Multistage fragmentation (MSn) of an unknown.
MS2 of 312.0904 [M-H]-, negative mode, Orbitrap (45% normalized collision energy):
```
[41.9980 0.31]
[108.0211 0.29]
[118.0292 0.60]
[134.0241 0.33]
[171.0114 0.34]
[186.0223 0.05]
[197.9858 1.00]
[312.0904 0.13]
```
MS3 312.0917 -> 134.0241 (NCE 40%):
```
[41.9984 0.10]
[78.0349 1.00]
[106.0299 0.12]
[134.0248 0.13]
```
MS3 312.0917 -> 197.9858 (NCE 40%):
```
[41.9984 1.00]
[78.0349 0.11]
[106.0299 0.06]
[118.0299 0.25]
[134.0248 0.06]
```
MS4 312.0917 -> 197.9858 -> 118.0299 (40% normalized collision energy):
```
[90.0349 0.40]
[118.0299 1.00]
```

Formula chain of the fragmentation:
C14H18NO5S- -(C7H14O)-> C7H4NO4S-
Formula: C14H19NO5S
Smiles: COc1ccc(S(=O)(=O)NC(=O)C(C)OCC2CC2)cc1
